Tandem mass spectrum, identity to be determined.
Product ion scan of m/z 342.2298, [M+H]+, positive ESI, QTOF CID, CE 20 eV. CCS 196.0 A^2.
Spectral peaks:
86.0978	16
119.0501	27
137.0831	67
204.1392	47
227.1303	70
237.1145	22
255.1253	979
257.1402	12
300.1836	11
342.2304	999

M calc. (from [M+H]+): 342.2298 - 1.0073 = 341.2225 Da
Only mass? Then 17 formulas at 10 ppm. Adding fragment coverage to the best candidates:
C16H28FN5O2 -0.5 ppm, 97%
C11H29ClFN9 +2.0 ppm, 100%
C17H32N3O2P -2.0 ppm, 100%
C19H27N5O +2.8 ppm, 98%
Result: C19H27N5O (+2.8 ppm, RDBE 9). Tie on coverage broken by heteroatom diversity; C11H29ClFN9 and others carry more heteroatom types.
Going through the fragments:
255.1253 C14H15N4O+, loss of C5H13N
227.1303 C13H15N4+, loss of C6H13NO
204.1392 C13H18NO+, loss of C6H10N4
137.0831 C6H9N4+, loss of C13H19NO
The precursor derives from ethyl(propan-2-yl)({4-[3-(4H-1,2,4-triazol-3-yl)pyrrolidine-1-carbonyl]phenyl}methyl)amine (C19H27N5O), SMILES CCN(Cc1ccc(C(=O)N2CCC(c3nnc[nH]3)C2)cc1)C(C)C.
